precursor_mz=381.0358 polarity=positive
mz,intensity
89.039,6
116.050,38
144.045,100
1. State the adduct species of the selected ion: [M+H]+
2. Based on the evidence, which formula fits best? C18H13BrN4O
3. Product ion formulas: 144.045 C9H6NO+, 116.050 C8H6N+, 89.039 C7H5+
4. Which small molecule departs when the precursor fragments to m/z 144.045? C9H8BrN3
5. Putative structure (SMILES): Cc1cc(C#N)ccc1C(=O)Nc1cnn(-c2ccccc2Br)c1
6. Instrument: Bruker timsTOF Pro 2
7. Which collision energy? 40 eV
8. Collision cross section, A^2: 191.0
